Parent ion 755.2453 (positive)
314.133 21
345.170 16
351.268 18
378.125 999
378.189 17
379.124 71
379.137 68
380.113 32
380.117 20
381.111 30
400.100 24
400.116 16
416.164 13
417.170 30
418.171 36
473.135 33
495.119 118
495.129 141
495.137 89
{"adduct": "[2M+H]+", "formula": "C21H19N3O2S", "rdbe": "14", "smiles": "Cc1ccc2c(CSc3nnc(C)n3Cc3ccccc3)cc(=O)oc2c1", "instrument": "Bruker timsTOF Pro 2", "collision_energy": "20 eV", "ccs": "267.7"}
